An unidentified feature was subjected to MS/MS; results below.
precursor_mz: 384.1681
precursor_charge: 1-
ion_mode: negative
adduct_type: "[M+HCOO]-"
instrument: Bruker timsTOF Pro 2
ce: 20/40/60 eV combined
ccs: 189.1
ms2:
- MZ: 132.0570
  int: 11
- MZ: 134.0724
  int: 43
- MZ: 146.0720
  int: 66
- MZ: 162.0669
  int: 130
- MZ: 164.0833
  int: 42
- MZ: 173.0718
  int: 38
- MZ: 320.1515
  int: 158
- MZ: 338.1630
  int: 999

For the [M+HCOO]- case the neutral comes to 384.1681 - 44.9982 = 339.1699 Da.
Of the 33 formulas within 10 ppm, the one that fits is C18H21N5O2 (+1.1 ppm, RDBE 11).
Taking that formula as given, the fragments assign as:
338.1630 C18H20N5O2-, loss of formic acid from the adduct (CH2O2)
320.1515 C18H18N5O-, loss of CH4O3
162.0669 C8H8N3O-, loss of C11H14N2O3
146.0720 C8H8N3-, loss of C11H14N2O4
134.0724 C7H8N3-, loss of C12H14N2O4
The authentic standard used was N-{[(1S,2S,4R)-2-hydroxy-4-(4H-1,2,4-triazol-3-yl)cyclopentyl]methyl}-1-methyl-1H-indole-3-carboxamide, C18H21N5O2, SMILES Cn1cc(C(=O)NCC2CC(c3nnc[nH]3)CC2O)c2ccccc21.
